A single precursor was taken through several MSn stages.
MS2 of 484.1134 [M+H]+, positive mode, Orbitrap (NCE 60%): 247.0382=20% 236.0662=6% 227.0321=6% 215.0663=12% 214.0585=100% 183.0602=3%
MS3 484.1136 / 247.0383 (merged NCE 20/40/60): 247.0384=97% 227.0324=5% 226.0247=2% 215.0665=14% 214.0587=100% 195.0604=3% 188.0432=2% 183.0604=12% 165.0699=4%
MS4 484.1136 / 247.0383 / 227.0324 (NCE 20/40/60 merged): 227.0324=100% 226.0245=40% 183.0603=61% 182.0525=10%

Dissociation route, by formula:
C24H20F2N3O4S+, minus C10H11N3O4 gives C14H9F2S+, minus FH gives C14H8FS+
FORMULA: C24H19F2N3O4S
SMILES: N1(C2c3ccccc3SCc3c2ccc(F)c3F)C2COCCN2C(=O)c2c(O)c(=O)ccn21
NAME: Baloxavir
